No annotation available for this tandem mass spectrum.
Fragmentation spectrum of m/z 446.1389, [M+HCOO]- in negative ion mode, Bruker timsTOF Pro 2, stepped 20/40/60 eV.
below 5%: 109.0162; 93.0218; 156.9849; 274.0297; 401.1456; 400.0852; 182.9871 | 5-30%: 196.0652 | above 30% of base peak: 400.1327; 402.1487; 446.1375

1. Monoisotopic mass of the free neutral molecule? 401.1409
2. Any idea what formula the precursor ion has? C21H24N3O6S-
3. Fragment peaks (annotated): 402.1487 C20H24N3O4S-; 400.1327 C20H22N3O4S-
4. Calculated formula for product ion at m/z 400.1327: C20H22N3O4S-
5. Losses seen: CH2O2 (formic acid from the adduct) to 400.1327
6. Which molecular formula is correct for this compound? C20H23N3O4S
7. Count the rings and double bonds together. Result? 11
8. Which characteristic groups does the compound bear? alcohol, sulfonamide, benzene ring, pyridine, pyrrolidine
9. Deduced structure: c1(S(=O)(=O)N2CCC(CO)(CCC)C2)cnc2onc(-c3ccccc3)c2c1
